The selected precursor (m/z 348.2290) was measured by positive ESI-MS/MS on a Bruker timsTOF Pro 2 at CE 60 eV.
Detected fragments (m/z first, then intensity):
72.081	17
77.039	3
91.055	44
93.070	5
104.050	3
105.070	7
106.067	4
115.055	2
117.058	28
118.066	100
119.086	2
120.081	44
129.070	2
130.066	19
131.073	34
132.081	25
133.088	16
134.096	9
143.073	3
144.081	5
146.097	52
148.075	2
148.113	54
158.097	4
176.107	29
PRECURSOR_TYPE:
[M+H]+
Formula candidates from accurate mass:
C19H29N3O3 (+2.4 ppm), C19H29F4N (-5.4 ppm), C14H29F4N3O2 (+6.1 ppm), C19H32ClF2N (+7.5 ppm); 19 CHNOPSFCl formulas within 10 ppm
Determine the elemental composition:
C19H29N3O3
Main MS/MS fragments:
148.113 C10H14N+, 146.097 C10H12N+, 118.066 C8H8N+
What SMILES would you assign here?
N1(c2ccccc2CN(C)C(=O)C(NC(C)=O)C(C)C)CCOCC1
